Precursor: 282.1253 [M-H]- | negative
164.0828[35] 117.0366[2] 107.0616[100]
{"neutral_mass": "283.1321", "candidate_formulas": "C7H19FN7O2P (+1.4 ppm), C11H20F3N3S (-1.5 ppm), C16H17N3O2 (+1.8 ppm), C13H21ClF3N (+3.9 ppm); 20 CHNOPSFCl formulas within 10 ppm", "formula": "C16H17N3O2", "fragments": "164.0828 C8H10N3O-, 107.0616 C6H7N2-", "smiles": "Cc1ccnc(NC(=O)CNC(=O)Cc2ccccc2)c1", "instrument": "Bruker timsTOF Pro 2", "collision_energy": "40 eV", "ccs": "174.3"}
